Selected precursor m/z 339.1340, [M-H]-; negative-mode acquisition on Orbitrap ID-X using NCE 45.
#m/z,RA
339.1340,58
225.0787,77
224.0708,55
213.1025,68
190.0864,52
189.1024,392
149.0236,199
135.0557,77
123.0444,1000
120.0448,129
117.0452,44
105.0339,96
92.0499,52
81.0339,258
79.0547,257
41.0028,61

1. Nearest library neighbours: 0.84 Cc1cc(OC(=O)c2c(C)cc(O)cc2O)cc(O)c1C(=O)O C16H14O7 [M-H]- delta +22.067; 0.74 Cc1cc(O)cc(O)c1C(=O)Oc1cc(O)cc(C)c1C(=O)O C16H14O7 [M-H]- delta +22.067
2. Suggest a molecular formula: C19H20N2O4
3. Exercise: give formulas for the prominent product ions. 189.1024 C11H13N2O-, 123.0444 C7H7O2-, 81.0339 C5H5O-
4. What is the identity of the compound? 4,6-dimethyl-2-oxo-N-[2-(1-pyrrolidinylcarbonyl)phenyl]-2H-pyran-5-carboxamide
5. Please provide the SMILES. Cc1cc(=O)oc(C)c1C(=O)Nc1ccccc1C(=O)N1CCCC1
